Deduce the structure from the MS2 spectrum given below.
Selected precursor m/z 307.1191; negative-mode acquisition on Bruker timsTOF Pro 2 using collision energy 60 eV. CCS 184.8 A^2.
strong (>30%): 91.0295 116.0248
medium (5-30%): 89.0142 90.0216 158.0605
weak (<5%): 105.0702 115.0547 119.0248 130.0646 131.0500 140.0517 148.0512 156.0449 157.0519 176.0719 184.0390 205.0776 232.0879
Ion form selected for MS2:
[M-H]-
So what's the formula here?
C17H16N4O2
Structure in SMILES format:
CNC(=O)C1Cc2ccccc2CN1C(=O)c1cc(C#N)c[nH]1
